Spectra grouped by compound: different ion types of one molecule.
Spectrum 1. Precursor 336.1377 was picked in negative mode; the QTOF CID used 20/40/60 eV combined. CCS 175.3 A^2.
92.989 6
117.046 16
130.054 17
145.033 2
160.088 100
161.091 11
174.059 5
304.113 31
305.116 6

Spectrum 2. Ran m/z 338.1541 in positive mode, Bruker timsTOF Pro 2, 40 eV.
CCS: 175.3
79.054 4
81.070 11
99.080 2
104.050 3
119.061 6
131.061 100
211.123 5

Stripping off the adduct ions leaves 337.1450 from 336.1377 as [M-H]-; 337.1468 from 338.1541 as [M+H]+.
- Predicted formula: C16H23N3O3S
- Main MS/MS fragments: from the [M-H]- precursor, 304.113 C15H18N3O2S-; 160.088 C9H10N3-; 130.054 C8H6N2-; 117.046 C7H5N2-; 92.989 CH3NO2S-
- Tentative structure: S(=O)(=O)(CC1(OC)CCCC1)N(C)Cc1nc2ccccc2[nH]1
- Exam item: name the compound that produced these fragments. N-[(1H-1,3-benzodiazol-2-yl)methyl]-1-(1-methoxycyclopentyl)-N-methylmethanesulfonamide
